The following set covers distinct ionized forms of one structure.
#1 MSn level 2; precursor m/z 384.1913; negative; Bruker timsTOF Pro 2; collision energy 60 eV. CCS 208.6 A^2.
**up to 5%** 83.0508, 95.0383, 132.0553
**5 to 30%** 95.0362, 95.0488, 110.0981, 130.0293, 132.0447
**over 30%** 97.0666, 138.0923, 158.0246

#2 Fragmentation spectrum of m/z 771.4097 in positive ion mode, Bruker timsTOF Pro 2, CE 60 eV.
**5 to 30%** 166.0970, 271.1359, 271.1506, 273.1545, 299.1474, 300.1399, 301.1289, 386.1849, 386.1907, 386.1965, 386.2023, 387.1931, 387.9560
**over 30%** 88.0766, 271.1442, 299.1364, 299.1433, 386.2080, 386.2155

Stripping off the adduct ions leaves 385.1986 from 384.1913 as [M-H]-; 385.2012 from 771.4097 as [2M+H]+.
What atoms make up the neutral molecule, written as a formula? C21H27N3O4
Fragment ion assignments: from the [M-H]- precursor, 158.0246 C9H4NO2-; 138.0923 C8H12NO-; 132.0447 C8H6NO-; 110.0981 C7H12N-; 97.0666 C6H9O-
What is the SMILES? Cc1nc(CC(C)C)oc1C(=O)Nc1ccc(CC(=O)N2CCOCC2)cc1
